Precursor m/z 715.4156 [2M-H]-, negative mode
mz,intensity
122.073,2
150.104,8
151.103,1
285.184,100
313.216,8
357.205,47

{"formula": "C18H26N6O2", "fragments": "357.205 C18H25N6O2-; 285.184 C15H21N6-; 150.104 C8H12N3-", "smiles": "CCn1cnnc1C1CCCN(c2cc(C(C)(C)C)nc(C(=O)O)n2)C1", "name": "4-tert-butyl-6-[3-(4-ethyl-4H-1,2,4-triazol-3-yl)piperidin-1-yl]pyrimidine-2-carboxylic acid", "instrument": "Bruker timsTOF Pro 2", "collision_energy": "60 eV", "ccs": "265.9"}
